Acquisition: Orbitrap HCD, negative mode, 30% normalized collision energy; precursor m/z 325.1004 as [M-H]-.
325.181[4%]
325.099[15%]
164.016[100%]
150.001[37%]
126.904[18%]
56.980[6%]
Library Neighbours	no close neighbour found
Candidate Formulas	C15H20Cl2N4 (+3.6 ppm), C16H17F3N2S (+3.7 ppm), C18H18N2O2S (-3.7 ppm), C16H12F2N6 (-4.5 ppm); 34 CHNOPSFCl formulas within 5 ppm
Formula	C18H18N2O2S
Fragments	164.016 C8H6NOS-; 150.001 C7H4NOS-
Rdbe	11
Class	Thienopyridines
Groups	amide; benzene ring; pyridine; thiophene
Name	2-{4-OXO-4H,5H-THIENO[3,2-C]PYRIDIN-5-YL}-N-[3-(PROPAN-2-YL)PHENYL]ACETAMIDE
Smiles	C(C(=O)Nc1cccc(C(C)C)c1)n1ccc2sccc2c1=O
